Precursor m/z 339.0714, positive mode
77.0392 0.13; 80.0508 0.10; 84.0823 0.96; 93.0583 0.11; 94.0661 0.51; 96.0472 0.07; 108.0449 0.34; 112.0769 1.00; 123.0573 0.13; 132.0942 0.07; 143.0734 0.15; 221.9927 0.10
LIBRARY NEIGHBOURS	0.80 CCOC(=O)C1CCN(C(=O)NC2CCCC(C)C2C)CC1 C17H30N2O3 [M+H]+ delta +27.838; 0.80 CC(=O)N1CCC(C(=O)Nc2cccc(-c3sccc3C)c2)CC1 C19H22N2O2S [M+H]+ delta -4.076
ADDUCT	[M+H]+
FORMULA	C15H19BrN2O2
PRECURSOR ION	C15H20BrN2O2+
FRAGMENTS	143.0734 C10H9N+, 112.0769 C6H10NO+, 108.0449 C6H6NO+, 94.0661 C6H8N+, 84.0823 C5H10N+
SMILES	CCC(=O)N1CCC(C(=O)Nc2ccc(Br)cc2)CC1
INSTRUMENT	Bruker timsTOF Pro 2
COLLISION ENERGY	60 eV
